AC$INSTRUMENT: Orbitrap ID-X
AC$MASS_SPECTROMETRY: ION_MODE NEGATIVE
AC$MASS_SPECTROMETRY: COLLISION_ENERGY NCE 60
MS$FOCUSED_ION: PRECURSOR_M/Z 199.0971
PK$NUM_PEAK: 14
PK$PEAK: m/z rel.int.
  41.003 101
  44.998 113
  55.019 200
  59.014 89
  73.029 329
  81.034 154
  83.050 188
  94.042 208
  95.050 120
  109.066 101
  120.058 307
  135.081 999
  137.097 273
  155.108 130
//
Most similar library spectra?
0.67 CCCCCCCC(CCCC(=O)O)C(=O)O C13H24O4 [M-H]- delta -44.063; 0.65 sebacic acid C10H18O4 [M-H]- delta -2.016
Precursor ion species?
[M-H]-
What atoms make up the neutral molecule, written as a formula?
C10H16O4
Annotate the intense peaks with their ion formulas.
135.081 C9H11O-, 120.058 C8H8O-, 73.029 C3H5O2-
What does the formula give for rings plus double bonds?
3
Superclass/class:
Fatty Acyls / Fatty acids and conjugates
What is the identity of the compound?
(E)-2,7-dimethyloct-4-enedioic acid
Structure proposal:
O=C(O)C(C)CC=CCC(C)C(=O)O
